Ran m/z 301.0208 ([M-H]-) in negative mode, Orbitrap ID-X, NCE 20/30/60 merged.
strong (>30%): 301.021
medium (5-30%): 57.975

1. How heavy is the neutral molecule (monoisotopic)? 302.0281
2. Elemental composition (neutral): C15H11ClN2OS
3. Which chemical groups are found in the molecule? benzene ring, pyrimidine, aryl chloride
4. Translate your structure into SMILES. O=c1c2ccccc2[nH]c(=S)n1Cc1ccccc1Cl
